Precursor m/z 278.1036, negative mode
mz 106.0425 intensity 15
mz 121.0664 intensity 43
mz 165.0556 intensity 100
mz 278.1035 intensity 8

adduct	[M-H]-
formula	C14H17NO5
precursor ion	C14H16NO5-
fragments	121.0664 C8H9O-; 106.0425 C7H6O-
smiles	COc1ccc(C(=O)N2CCOCC2C(=O)O)c(C)c1
instrument	Bruker timsTOF Pro 2
collision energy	20/40/60 eV combined
ccs	176.8
